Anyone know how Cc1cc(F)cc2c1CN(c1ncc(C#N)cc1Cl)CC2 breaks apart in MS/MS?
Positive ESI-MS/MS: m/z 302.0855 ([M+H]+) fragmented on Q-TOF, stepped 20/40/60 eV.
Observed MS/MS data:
# big peaks
166.017 [C7H5ClN3+] / 302.086 [C16H14ClFN3+]
# mid-size peaks
103.030 [C6H3N2+] / 109.045 [C7H6F+] / 115.055 [C9H7+] / 128.062 / 129.070 [C10H9+] / 133.045 [C9H6F+] / 134.053 [C9H7F+] / 136.991 [C6H2ClN2+] / 137.077 [C9H10F+] / 149.076 [C10H10F+] / 178.017 [C8H5ClN3+] / 267.056 [C15H10ClN3+] / 282.080 [C16H13ClN3+]
# small peaks
91.055 [C7H7+] / 109.980 [C5HClN+] / 127.055 [C10H7+] / 139.006 [C6H4ClN2+] / 266.049 [C15H9ClN3+]
